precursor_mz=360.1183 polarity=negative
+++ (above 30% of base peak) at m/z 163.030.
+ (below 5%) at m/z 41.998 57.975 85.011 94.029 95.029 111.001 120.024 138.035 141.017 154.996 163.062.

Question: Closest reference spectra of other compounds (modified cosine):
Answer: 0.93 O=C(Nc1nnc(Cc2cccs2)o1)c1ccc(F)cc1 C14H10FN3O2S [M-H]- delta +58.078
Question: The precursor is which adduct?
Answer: [M-H]-
Question: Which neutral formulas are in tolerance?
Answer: C10H16FN9O5 (-0.7 ppm), C18H20FN3O2S (-1.2 ppm), C9H22F2N7O2PS (-1.6 ppm), C14H29Cl2NO3S (+2.9 ppm), C13H23F4N3S2 (-3.8 ppm); 43 CHNOPSFCl formulas within 5 ppm
Question: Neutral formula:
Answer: C18H20FN3O2S
Question: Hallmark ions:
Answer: 41.998 = cyanate
Question: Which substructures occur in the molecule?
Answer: amide, benzene ring, thiazole, aryl fluoride
Question: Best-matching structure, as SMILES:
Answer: Fc1ccc(C(=O)Nc2nc(CCC(=O)NC3CCCC3)cs2)cc1
Question: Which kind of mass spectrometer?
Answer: Orbitrap ID-X
Question: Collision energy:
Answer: 60% (normalized)
